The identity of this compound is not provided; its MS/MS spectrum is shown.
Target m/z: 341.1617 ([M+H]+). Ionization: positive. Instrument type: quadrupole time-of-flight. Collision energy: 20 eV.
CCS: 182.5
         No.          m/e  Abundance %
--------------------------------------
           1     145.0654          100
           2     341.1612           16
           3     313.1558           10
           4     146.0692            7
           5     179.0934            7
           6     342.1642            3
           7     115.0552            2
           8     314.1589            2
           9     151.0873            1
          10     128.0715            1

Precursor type [M+H]+; M(neutral) = 341.1617 - 1.0073 = 340.1544 Da.
Formula: C18H20N4O3, +2.6 ppm, RDBE 11 (one of 48 candidates at 10 ppm).
Fragment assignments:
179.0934 C8H11N4O+, loss of C10H10O2
145.0654 C10H9O+, loss of C8H12N4O2
Substructure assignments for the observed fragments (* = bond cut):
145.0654 *C(=O)c1ccc(C2CC2)cc1
Correct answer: O=C(NC1CC(C(=O)O)CC1n1ccnn1)c1ccc(C2CC2)cc1 with formula C18H20N4O3
